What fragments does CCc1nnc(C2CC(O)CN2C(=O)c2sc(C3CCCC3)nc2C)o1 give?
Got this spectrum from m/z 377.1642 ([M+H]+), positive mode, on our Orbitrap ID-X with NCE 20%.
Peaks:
194.0633 999
68.0493 625
212.0740 250
377.1642 138
279.1173 37
